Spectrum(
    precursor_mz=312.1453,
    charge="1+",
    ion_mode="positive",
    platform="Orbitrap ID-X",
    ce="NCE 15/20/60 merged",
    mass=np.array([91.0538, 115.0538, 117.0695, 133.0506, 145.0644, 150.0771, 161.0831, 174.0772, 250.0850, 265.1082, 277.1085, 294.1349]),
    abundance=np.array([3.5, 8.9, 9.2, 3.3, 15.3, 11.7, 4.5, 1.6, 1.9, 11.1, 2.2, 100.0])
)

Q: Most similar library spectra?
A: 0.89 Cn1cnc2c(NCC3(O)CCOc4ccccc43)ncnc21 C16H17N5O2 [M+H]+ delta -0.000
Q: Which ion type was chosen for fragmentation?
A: [M+H]+
Q: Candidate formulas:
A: C16H17N5O2 (-0.6 ppm), C13H21ClF3N3 (+1.3 ppm), C11H17F4N5O (+3.5 ppm); 14 CHNOPSFCl formulas within 5 ppm
Q: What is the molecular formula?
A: C16H17N5O2
Q: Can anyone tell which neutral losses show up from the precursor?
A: H2O (water) to 294.1349
Q: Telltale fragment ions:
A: 91.0538 = benzyl/tropylium
Q: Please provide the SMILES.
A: Cn1cnc2c(NCC(O)c3ccc4c(c3)CCO4)ncnc21
